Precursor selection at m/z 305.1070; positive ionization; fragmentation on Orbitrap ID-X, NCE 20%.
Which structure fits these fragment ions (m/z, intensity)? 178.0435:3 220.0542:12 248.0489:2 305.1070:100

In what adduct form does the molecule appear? [M+H]+
Molecule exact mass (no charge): 304.0994
Formula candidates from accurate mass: C14H13F5N2 (-0.5 ppm), C14H22ClO3P (+0.7 ppm), C14H16N4O2S (+1.1 ppm), C8H22Cl2N6S (-2.1 ppm); 26 CHNOPSFCl formulas within 5 ppm
Determine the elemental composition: C14H16N4O2S
Which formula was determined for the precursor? C14H17N4O2S+
Major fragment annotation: 220.0542 C10H10N3OS+, 178.0435 C8H8N3S+
What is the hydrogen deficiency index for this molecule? 9
In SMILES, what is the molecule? O=C(NC1CC1)C1CN(c2ncnc3sccc23)CCO1
So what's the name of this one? N-cyclopropyl-4-{thieno[2,3-d]pyrimidin-4-yl}morpholine-2-carboxamide
